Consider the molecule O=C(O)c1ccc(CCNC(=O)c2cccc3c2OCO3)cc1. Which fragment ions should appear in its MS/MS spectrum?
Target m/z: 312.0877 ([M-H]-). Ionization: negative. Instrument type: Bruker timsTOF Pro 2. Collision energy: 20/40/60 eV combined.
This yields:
91.018 (7, C6H3O-), 93.034 (13, C6H5O-), 118.029 (11, C7H4NO-), 121.029 (7, C7H5O2-), 136.040 (17, C7H6NO2-), 164.035 (11, C8H6NO3-), 224.108 (17, C15H14NO-), 239.094 (9, C15H13NO2-), 240.102 (12, C15H14NO2-), 268.098 (33, C16H14NO3-), 312.088 (100, C17H14NO5-)
CCS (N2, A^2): 184.3
